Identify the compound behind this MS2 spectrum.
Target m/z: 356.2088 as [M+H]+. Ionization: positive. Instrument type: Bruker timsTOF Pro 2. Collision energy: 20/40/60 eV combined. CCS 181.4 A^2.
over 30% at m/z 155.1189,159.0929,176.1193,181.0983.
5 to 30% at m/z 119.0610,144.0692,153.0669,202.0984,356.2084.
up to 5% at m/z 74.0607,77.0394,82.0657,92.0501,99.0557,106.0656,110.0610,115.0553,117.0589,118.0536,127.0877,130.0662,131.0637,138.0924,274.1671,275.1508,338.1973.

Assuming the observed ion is [M+H]+, M is 356.2088 - 1.0073 = 355.2015 Da.
The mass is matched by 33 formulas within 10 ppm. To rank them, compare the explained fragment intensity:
C19H25N5O2 +2.0 ppm, 99%
C17H30N3O3P -2.7 ppm, 92%
C16H26FN5O3 -1.3 ppm, 91%
The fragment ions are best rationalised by C19H25N5O2 (delta +2.0 ppm, RDBE 10).
Given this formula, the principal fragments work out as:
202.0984 C11H12N3O+, loss of C8H14N2O
181.0983 C9H13N2O2+, loss of C10H13N3
176.1193 C10H14N3+, loss of C9H12N2O2
159.0929 C10H11N2+, loss of C9H15N3O2
155.1189 C8H15N2O+, loss of C11H11N3O
153.0669 C7H9N2O2+, loss of C12H17N3
144.0692 C9H8N2+, loss of C10H18N3O2
Candidate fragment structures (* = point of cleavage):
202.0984 *C(=O)NCCc1nn(C)c2ccccc12
181.0983 *C(=O)N1CC(NC(=O)C2CCC2)C1
176.1193 *NCCc1nn(C)c2ccccc12
159.0929 *CCc1nn(C)c2ccccc12
The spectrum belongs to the C19H25N5O2 compound Cn1nc(CCNC(=O)N2CC(NC(=O)C3CCC3)C2)c2ccccc21.
